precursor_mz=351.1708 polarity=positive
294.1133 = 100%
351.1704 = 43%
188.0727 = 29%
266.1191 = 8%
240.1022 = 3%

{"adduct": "[M+H]+", "formula": "C21H22N2O3", "rdbe": "12", "smiles": "CC1(C)CN(C(=O)c2cccc(C(=O)NC3CC3)c2)c2ccccc2O1", "instrument": "Bruker timsTOF Pro 2", "collision_energy": "20 eV", "ccs": "189.2"}
